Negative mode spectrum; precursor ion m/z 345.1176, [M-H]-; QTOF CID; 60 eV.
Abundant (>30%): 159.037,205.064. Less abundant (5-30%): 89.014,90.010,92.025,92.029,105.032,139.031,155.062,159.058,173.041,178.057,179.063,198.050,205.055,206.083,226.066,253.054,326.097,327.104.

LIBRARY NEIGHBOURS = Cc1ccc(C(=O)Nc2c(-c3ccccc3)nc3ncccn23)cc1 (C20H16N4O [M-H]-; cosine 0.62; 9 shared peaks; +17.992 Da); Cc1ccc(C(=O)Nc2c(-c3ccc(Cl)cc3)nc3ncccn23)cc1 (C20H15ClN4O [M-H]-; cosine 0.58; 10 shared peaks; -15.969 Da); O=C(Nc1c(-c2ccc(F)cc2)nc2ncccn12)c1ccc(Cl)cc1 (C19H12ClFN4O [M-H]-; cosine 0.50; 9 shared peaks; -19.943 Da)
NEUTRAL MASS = 346.1230
CANDIDATE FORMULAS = C22H19ClN2 (+3.5 ppm), C20H15FN4O (+5.5 ppm), C19H23ClN2S (-6.3 ppm); 81 CHNOPSFCl formulas within 10 ppm
FORMULA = C20H15FN4O
GROUPS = amide; benzene ring; imidazole; pyrimidine; aryl fluoride
SMILES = Cc1ccc(C(=O)Nc2c(-c3ccc(F)cc3)nc3ncccn23)cc1
NAME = N-[2-(4-fluorophenyl)imidazo[1,2-a]pyrimidin-3-yl]-4-methylbenzamide
